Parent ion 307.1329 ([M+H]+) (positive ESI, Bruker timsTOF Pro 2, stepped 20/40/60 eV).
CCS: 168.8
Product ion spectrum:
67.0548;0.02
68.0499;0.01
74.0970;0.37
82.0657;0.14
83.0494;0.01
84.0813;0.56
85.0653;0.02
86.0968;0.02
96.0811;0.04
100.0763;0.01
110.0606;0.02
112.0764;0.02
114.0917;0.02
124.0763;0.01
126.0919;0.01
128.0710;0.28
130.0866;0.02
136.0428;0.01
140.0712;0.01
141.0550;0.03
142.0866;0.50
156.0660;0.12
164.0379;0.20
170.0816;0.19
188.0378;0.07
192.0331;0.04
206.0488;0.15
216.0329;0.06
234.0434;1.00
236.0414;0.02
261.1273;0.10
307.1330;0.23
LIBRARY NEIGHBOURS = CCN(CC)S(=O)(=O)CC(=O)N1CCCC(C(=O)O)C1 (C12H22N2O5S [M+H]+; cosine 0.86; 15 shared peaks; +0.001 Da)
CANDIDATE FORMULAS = C18H20F2S (+0.8 ppm), C8H18F4N6S (+2.1 ppm), C12H22N2O5S (+2.2 ppm), C15H21F3OS (-2.9 ppm), C14H20F2O5 (-7.4 ppm); 41 CHNOPSFCl formulas within 10 ppm
FORMULA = C12H22N2O5S
FRAGMENTS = 234.0434 C8H12NO5S+; 142.0866 C7H12NO2+; 84.0813 C5H10N+
NEUTRAL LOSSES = C4H11N (diethylamine) to 234.0434
NAME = 1-[2-(diethylsulfamoyl)acetyl]-3-methylpyrrolidine-3-carboxylic acid
SMILES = CCN(CC)S(=O)(=O)CC(=O)N1CCC(C)(C(=O)O)C1
